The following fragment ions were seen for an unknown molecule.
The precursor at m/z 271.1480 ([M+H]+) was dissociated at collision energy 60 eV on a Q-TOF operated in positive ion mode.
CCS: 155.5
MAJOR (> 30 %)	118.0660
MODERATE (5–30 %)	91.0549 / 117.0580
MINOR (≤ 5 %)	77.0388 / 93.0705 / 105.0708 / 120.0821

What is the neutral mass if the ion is [M+H]+? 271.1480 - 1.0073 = 270.1407 Da.
Accurate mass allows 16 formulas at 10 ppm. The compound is C13H22N2O2S (+1.9 ppm, 4 rings plus double bonds).
Top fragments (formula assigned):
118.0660 C8H8N+, loss of C5H15NO2S
117.0580 C8H7N+, loss of C5H16NO2S
91.0549 C7H7+, loss of C6H16N2O2S; benzyl/tropylium
We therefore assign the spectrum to CC(C)N(C)Cc1ccccc1CNS(C)(=O)=O, a compound of formula C13H22N2O2S.
